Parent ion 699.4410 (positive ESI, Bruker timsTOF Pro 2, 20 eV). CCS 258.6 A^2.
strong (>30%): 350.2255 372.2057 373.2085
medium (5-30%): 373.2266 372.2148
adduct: [2M+H]+
formula: C19H28FN3O2
